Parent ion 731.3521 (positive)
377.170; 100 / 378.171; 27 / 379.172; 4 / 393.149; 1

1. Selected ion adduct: [2M+Na]+
2. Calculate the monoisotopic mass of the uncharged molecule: 354.1804
3. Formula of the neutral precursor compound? C18H22N6O2
4. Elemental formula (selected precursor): C36H44N12NaO4+
5. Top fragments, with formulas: 377.170 C18H22N6NaO2+
6. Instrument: Bruker timsTOF Pro 2
7. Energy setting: 40 eV
8. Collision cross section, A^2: 260.7
